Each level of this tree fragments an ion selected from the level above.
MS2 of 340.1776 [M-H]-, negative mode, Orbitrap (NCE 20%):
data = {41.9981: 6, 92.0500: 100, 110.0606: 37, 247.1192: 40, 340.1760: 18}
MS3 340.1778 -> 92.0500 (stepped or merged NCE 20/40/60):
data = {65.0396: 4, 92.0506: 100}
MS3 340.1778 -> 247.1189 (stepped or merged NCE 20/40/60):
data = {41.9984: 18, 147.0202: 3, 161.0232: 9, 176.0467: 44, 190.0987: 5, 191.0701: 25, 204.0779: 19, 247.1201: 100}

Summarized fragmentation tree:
C18H22N5O2- -(C12H16N4O2)-> C6H6N-
C18H22N5O2- -(C6H7N)-> C12H15N4O2-
FORMULA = C18H23N5O2
SMILES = CN(C(=O)C1CCCN(C(=O)Nc2ccccc2)C1)c1cnn(C)c1
NAME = N3-methyl-N3-(1-methyl-1H-pyrazol-4-yl)-N1-phenylpiperidine-1,3-dicarboxamide
